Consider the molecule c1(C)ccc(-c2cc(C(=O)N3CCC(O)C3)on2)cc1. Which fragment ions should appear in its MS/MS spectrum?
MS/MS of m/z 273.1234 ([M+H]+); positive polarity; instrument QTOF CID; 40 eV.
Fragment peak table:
peaks = [(77.0392, 28, "C6H5+"), (88.0757, 41, "C4H10NO+"), (91.0546, 571, "C7H7+"), (103.0548, 142), (130.0656, 810, "C9H8N+"), (158.0606, 1000, "C10H8NO+")]
